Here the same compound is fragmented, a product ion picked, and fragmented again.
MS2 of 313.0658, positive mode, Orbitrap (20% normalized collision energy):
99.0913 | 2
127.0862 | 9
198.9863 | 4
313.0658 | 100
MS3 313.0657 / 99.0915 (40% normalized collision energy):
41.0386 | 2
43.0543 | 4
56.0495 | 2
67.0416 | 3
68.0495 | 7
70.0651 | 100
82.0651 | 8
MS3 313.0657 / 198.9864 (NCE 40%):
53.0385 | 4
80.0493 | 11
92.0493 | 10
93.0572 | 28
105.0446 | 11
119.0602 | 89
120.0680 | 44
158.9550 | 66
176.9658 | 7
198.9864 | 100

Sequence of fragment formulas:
C12H18BrN4O+, minus C7H7BrN2O gives C5H11N2+
C12H18BrN4O+, minus C5H10N2O gives C7H8BrN2+
Adduct	[M+H]+
Formula	C12H17BrN4O
Smiles	n1(CC2CN(C3CCCNC3=O)C2)cc(Br)cn1
Name	3-{3-[(4-bromo-1H-pyrazol-1-yl)methyl]azetidin-1-yl}piperidin-2-one
